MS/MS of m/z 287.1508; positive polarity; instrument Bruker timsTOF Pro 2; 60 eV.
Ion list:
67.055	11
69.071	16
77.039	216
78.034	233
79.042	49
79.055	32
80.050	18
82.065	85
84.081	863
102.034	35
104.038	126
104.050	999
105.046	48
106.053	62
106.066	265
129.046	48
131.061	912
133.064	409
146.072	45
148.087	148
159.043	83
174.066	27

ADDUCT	[M+H]+
NEUTRAL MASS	286.1430
FRAGMENTS	148.087 C8H10N3+, 131.061 C8H7N2+, 106.066 C7H8N+, 104.050 C7H6N+, 104.038 C6H4N2+, 84.081 C5H10N+, 78.034 C5H4N+, 77.039 C6H5+
DIAGNOSTIC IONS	84.081 = tetrahydropyridinium (piperidine type)
FORMULA	C15H18N4O2
GROUPS	lactam; pyridine
SMILES	CCc1cccnc1-c1noc(C2(C)CCCNC2=O)n1
NAME	3-[3-(3-ethylpyridin-2-yl)-1,2,4-oxadiazol-5-yl]-3-methylpiperidin-2-one
